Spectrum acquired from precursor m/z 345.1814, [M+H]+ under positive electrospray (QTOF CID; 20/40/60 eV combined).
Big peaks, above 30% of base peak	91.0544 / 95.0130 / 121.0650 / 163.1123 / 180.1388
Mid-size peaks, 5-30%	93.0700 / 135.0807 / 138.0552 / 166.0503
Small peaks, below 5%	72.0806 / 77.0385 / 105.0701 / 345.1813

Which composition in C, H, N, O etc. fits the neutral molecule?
C19H24N2O4
What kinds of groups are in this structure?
amide; methoxy; benzene ring; furan
Canonical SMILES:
N(CC(C)(C)c1ccccc1OC)C(=O)C(C)NC(=O)c1ccoc1
Molecule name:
2-[(furan-3-yl)formamido]-N-[2-(2-methoxyphenyl)-2-methylpropyl]propanamide
